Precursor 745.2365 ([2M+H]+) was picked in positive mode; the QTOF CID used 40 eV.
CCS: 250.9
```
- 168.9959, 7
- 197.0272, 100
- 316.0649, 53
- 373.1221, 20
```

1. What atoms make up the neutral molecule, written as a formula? C19H20N2O4S
2. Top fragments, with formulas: 316.0649 C16H14NO4S+; 197.0272 C9H9O3S+; 168.9959 C7H5O3S+
3. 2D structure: CCS(=O)(=O)c1ccccc1C(=O)Nc1cccc(C(=O)NC2CC2)c1
